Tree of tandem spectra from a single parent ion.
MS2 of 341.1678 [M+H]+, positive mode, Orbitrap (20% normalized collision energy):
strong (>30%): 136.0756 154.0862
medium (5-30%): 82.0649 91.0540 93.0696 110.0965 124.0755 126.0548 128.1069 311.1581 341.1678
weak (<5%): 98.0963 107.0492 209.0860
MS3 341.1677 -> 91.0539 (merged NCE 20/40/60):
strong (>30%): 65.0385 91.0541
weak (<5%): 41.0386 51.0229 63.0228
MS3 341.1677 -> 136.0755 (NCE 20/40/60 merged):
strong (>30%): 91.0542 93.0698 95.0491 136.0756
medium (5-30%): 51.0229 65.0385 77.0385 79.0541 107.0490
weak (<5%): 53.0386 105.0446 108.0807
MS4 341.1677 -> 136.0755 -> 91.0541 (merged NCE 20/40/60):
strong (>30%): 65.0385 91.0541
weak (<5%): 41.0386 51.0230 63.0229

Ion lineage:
C17H23F2N2O3+ -(C10H16F2N2O3)-> C7H7+
C17H23F2N2O3+ -(C9H13F2NO2)-> C8H10NO+ -(CH3NO)-> C7H7+
FORMULA	C17H22F2N2O3
SMILES	CC(COc1ccc(F)cc1F)NC(=O)N1CCC2(CCO2)CC1
NAME	N-[1-(2,4-difluorophenoxy)propan-2-yl]-1-oxa-7-azaspiro[3.5]nonane-7-carboxamide
